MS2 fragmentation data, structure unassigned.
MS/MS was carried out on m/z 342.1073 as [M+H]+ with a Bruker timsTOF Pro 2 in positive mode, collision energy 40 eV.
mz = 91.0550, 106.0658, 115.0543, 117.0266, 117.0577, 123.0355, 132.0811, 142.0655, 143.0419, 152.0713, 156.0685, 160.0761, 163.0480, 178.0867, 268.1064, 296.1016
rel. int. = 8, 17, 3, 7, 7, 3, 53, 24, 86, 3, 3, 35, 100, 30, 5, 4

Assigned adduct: [M+H]+. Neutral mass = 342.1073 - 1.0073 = 341.1000 Da.
Accurate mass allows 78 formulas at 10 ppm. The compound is C15H14F3N3O3 (+3.8 ppm, 9 rings plus double bonds).
Fragment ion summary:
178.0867 C10H12NO2+, loss of C5H3F3N2O
163.0480 C6H6F3N2+, loss of C9H9NO3
160.0761 C10H10NO+, loss of C5H5F3N2O2
143.0419 C6H5F2N2+, loss of C9H10FNO3
132.0811 C9H10N+, loss of C6H5F3N2O3
Cleavage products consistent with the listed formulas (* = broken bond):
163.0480 *C(C)n1ccc(C(F)(F)F)n1
160.0761 *Cc1cccc(NC(=O)C(*)C)c1
Name: 2-(3-{2-[3-(trifluoromethyl)-1H-pyrazol-1-yl]propanamido}phenyl)acetic acid; Formula: C15H14F3N3O3; SMILES: c1ccc(NC(=O)C(C)n2ccc(C(F)(F)F)n2)cc1CC(=O)O
Isomers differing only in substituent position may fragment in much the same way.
